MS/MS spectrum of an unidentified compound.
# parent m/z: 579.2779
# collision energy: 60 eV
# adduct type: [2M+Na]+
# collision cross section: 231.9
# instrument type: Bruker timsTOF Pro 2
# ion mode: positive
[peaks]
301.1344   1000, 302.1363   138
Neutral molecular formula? C12H20F2N2O3. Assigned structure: CC1(O)CC(NC(=O)C2COCCN2CC(F)F)C1.
